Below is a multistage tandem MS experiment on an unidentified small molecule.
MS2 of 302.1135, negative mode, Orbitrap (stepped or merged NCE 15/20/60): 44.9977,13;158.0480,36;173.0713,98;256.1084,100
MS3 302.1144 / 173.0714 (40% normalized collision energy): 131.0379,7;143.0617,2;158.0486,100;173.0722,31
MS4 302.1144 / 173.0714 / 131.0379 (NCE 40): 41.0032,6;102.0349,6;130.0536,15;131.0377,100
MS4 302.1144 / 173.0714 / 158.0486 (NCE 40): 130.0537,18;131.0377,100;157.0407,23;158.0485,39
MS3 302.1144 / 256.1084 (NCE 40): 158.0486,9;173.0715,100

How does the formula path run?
C15H16N3O4-, minus C5H7NO3 gives C10H9N2O-, minus C2H4N gives C8H5NO-
C15H16N3O4-, minus C5H7NO3 gives C10H9N2O-, minus CH3 gives C9H6N2O-
C15H16N3O4-, minus CH2O2 gives C14H14N3O2-
Identify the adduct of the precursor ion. [M+HCOO]-
Predicted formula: C14H15N3O2
In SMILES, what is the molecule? Cn1c(=O)ccc2ccc(NC(=O)NC3CC3)cc21
